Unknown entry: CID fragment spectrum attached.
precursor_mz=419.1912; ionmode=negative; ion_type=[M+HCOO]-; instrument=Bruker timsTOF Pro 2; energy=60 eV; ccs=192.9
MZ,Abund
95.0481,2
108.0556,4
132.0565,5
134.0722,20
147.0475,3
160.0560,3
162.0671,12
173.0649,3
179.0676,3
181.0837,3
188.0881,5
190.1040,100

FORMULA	C20H24F2N4O
SMILES	Cc1nnc2n1CC(C(=O)NCC1(c3cccc(F)c3F)CCCC1)CC2
